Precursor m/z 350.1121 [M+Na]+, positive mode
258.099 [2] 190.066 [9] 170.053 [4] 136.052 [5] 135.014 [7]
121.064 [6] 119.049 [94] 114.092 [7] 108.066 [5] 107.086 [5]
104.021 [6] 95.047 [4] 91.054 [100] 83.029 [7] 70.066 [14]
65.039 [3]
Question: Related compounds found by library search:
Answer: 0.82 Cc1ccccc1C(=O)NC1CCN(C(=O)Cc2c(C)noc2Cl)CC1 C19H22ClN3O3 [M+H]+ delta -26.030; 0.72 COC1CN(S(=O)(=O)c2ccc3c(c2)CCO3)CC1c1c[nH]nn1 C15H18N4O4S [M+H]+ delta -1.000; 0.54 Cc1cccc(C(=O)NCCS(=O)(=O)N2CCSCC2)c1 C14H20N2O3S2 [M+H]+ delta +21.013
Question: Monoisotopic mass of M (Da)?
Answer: 327.1219
Question: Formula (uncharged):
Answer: C17H17N3O4
Question: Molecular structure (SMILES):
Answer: Cc1nc(C2CCCN2C(=O)C2Cc3ccccc3C(=O)O2)no1
Question: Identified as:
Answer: 3-[2-(5-methyl-1,2,4-oxadiazol-3-yl)pyrrolidine-1-carbonyl]-3,4-dihydro-1H-2-benzopyran-1-one
Question: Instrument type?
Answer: Bruker timsTOF Pro 2
Question: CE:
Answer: 60 eV
Question: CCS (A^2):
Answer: 179.2
